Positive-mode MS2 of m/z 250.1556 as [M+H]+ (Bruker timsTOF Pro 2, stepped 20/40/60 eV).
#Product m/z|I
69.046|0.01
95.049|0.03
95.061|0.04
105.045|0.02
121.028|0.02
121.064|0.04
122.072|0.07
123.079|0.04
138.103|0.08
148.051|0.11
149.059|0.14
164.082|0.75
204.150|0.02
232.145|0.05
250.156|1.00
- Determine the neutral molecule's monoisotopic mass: 249.1477
- Which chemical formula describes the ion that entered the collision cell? C13H20N3O2+
- Calculated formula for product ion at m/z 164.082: C8H10N3O+
- Formula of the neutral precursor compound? C13H19N3O2
- Substructures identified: carboxylic acid; aniline nitrogen; pyrimidine
- Putative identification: rac-(1R,2S)-2-{[2-(propan-2-yl)pyrimidin-4-yl]amino}cyclopentane-1-carboxylic acid
- Molecular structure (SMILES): CC(C)c1nccc(NC2CCCC2C(=O)O)n1
